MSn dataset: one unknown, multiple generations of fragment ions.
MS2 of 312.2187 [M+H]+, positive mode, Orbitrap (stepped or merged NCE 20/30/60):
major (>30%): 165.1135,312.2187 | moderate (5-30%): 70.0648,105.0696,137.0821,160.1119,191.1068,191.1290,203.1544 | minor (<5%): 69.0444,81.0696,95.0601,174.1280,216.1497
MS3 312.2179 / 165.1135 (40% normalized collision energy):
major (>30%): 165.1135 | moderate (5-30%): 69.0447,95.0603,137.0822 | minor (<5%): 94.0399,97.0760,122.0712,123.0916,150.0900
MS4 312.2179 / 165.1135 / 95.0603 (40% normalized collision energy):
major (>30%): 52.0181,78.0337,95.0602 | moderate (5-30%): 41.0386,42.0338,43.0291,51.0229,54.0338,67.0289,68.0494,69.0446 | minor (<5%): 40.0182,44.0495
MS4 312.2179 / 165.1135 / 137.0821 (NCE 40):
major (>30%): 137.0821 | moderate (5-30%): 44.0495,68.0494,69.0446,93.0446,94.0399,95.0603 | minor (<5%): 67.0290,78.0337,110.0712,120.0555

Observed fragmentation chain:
C18H26N5+, minus C10H13N gives C8H13N4+, minus C3H6N2 gives C5H7N2+
C18H26N5+, minus C10H13N gives C8H13N4+, minus C2H4 gives C6H9N4+
FORMULA	C18H25N5
SMILES	CCNc1ccnc(N2CCN(CCc3ccccc3)CC2)n1
